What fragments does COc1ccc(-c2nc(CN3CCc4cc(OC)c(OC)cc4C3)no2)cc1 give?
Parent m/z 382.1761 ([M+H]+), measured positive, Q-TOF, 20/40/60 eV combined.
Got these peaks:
above 30% of base peak: 206.118
5-30%: 135.045 / 165.091 / 174.092 / 175.099 / 178.099 / 231.113 / 382.177
